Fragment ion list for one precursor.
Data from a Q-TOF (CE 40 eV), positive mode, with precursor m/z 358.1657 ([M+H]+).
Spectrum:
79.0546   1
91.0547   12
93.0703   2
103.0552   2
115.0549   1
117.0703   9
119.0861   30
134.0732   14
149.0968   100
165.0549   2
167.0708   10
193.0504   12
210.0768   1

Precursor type [M+H]+; M(neutral) = 358.1657 - 1.0073 = 357.1584 Da.
Considering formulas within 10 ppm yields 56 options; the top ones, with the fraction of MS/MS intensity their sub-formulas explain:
C20H23NO5 +2.2 ppm, 98%
C14H24N5O4P +5.1 ppm, 99%
C13H20FN7O4 +6.6 ppm, 99%
Candidate C20H23NO5 preferred (+2.2 ppm, RDBE 10); candidates such as C14H24N5O4P achieve the same coverage only with more heteroatom kinds.
Reading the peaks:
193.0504 C10H9O4+, loss of C10H15NO
167.0708 C9H11O3+, loss of C11H13NO2
149.0968 C10H13O+, loss of C10H11NO4
134.0732 C9H10O+, loss of C11H14NO4
119.0861 C9H11+, loss of C11H13NO5
117.0703 C9H9+, loss of C11H15NO5
91.0547 C7H7+, loss of C13H17NO5; benzyl/tropylium
Taken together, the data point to Cc1ccc(OC)c(C(C)NC(=O)c2cc(OC)c3c(c2)OCCO3)c1 (C20H23NO5).
